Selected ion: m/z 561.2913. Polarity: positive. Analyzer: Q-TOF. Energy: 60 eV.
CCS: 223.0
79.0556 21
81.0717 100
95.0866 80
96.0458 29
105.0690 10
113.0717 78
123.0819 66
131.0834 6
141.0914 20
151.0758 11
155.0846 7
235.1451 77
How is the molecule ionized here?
[2M+H]+
Monoisotopic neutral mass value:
280.1423
Which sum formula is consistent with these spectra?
C14H20N2O4
Can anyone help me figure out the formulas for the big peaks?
235.1451 C13H19N2O2+; 141.0914 C8H13O2+; 123.0819 C8H11O+; 113.0717 C5H9N2O+; 96.0458 C5H6NO+; 95.0866 C7H11+; 81.0717 C6H9+; 79.0556 C6H7+
Enter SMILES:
Cc1noc(C)c1NC(=O)CC1CCC(C(=O)O)CC1
